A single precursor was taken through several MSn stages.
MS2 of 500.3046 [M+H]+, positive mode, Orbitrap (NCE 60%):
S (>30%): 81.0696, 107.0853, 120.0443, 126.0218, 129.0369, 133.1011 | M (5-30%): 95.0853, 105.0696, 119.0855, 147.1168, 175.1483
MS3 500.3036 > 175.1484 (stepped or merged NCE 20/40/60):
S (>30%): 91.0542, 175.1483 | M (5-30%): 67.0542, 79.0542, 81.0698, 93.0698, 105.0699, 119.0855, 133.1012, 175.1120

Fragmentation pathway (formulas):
C26H46NO6S+ -(C13H27NO6S)-> C13H19+
Q: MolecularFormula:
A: C26H45NO6S
Q: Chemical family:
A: Bile acids, alcohols and derivatives
Q: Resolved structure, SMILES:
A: CC(CCC(=O)NCCS(=O)(=O)O)C1CCC2C3C(O)CC4CC(O)CCC4(C)C3CCC12C
